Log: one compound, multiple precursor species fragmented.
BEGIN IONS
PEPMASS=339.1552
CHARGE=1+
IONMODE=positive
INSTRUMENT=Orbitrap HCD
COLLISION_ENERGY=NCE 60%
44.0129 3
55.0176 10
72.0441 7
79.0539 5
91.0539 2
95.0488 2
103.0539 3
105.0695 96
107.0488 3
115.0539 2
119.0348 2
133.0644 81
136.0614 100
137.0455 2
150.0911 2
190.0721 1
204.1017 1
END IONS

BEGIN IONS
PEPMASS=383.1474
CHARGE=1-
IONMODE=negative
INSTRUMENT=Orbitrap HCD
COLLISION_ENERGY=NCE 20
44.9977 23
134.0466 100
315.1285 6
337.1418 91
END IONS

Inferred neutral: 338.1479 from 339.1552 as [M+H]+; 338.1492 from 383.1474 as [M+HCOO]-
formula	C17H18N6O2
fragments	from the [M+H]+ precursor, 136.0614 C5H6N5+, 133.0644 C9H9O+, 105.0695 C8H9+, 72.0441 C3H6NO+, 55.0176 C3H3O+
smiles	Nc1ncnc2c1ncn2CCC(=O)NC1COc2ccccc2C1
